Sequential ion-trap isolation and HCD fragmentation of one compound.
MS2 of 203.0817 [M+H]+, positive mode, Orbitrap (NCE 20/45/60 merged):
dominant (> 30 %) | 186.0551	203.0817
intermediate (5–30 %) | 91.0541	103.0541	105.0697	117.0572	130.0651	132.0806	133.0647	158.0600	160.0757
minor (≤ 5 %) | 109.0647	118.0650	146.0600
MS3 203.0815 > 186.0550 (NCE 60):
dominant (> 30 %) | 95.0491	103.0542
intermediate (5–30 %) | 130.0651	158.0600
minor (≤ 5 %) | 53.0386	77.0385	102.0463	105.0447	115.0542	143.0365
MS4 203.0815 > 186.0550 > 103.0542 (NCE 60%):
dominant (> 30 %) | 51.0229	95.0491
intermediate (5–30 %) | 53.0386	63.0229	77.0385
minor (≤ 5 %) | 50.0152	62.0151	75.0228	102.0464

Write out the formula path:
C11H11N2O2+ -(H3N)-> C11H8NO2+
Formula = C11H10N2O2
Smiles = Cc1cccc(Oc2cnc(=O)[nH]c2)c1
Name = Tolimidone
